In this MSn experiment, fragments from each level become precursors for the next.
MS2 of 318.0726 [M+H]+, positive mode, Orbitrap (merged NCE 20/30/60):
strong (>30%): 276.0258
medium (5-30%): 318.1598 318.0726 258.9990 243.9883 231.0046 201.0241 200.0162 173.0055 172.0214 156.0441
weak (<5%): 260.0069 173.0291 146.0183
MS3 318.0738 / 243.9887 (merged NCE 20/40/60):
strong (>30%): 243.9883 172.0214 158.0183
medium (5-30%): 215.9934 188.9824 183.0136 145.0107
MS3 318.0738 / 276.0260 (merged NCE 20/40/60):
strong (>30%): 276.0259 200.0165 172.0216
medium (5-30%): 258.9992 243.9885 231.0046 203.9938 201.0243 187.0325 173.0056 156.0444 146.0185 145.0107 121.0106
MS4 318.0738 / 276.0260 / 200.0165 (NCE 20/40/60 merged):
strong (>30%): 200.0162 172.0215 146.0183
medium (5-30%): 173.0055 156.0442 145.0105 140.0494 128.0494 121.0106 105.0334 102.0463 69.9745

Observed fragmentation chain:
C15H16N3OS2+, minus C3H10N2 gives C12H6NOS2+
C15H16N3OS2+, minus C3H6 gives C12H10N3OS2+
- Formula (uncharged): C15H15N3OS2
- Putative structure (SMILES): CC(C)Sc1nc2sc(-c3ccccc3)cc2c(=O)n1N
- Identified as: 3-amino-2-(isopropylsulfanyl)-6-phenylthieno[2,3-d]pyrimidin-4(3H)-one
